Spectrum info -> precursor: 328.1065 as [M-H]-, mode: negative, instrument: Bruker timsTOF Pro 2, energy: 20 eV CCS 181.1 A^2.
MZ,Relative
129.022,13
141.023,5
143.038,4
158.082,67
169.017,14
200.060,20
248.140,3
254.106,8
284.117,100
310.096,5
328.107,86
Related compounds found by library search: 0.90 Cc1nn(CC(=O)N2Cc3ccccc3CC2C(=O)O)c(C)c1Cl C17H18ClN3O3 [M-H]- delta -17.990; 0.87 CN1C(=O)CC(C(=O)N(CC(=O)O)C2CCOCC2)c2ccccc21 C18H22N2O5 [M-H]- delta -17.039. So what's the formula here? C14H20ClN3O4. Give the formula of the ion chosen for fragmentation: C14H19ClN3O4-. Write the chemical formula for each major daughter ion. 284.117 C13H19ClN3O2-; 200.060 C8H11ClN3O-; 158.082 C7H12NO3-. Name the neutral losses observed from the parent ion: CO2 (carbon dioxide) to 284.117. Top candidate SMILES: Cc1nn(CC(=O)N(CC(=O)O)C2CCOCC2)c(C)c1Cl.
